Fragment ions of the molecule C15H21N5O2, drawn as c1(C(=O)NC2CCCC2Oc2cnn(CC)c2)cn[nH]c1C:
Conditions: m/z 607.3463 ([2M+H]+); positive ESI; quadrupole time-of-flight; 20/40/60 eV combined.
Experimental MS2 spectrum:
+++ (>30%): 109.040 [C5H5N2O+]; 192.116; 196.145 [C10H18N3O+]; 304.176 [C15H22N5O2+]
++ (5-30%): 113.073 [C5H9N2O+]; 197.141
CCS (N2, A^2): 239.7
